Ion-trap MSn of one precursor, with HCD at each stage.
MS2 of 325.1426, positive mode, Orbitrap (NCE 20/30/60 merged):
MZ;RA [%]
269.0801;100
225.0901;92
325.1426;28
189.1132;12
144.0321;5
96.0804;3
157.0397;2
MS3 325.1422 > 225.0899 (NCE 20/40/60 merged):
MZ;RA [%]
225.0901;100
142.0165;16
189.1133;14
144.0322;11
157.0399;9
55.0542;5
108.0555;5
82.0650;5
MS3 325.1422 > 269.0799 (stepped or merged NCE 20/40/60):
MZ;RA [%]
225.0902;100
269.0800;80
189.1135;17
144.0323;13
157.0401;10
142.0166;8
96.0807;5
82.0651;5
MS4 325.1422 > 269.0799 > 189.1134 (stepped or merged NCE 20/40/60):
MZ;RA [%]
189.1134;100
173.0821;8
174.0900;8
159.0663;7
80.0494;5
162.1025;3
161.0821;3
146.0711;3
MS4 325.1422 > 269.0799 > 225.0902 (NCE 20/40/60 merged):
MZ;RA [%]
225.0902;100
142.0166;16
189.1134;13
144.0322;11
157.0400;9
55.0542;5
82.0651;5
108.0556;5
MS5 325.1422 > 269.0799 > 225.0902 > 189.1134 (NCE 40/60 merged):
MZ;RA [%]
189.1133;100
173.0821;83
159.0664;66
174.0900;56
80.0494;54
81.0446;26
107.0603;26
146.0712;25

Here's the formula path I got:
C15H22ClN4O2+ -(C5H8O2)-> C10H14ClN4+
C15H22ClN4O2+ -(C4H8)-> C11H14ClN4O2+ -(CHClO2)-> C10H13N4+
C15H22ClN4O2+ -(C4H8)-> C11H14ClN4O2+ -(CO2)-> C10H14ClN4+ -(ClH)-> C10H13N4+
adduct: [M+H]+
formula: C15H21ClN4O2
smiles: CC(C)(C)OC(=O)N1C2CCC1CN(c1ccnc(Cl)n1)C2
